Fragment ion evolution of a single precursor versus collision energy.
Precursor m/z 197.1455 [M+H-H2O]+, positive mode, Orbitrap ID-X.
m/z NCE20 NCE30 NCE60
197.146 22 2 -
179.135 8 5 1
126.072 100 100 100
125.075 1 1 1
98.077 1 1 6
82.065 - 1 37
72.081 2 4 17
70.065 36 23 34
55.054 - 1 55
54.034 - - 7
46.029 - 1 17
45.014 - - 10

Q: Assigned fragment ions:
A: 126.072 C5H9BNO2+; 82.065 C5H8N+; 72.081 C4H10N+; 70.065 C4H8N+; 55.054 C4H7+; 45.014 BH2O2+
Q: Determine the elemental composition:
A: C9H19BN2O3
Q: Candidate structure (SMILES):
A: CC(C)C(N)C(=O)N1CCCC1B(O)O
Q: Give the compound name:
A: Talabostat
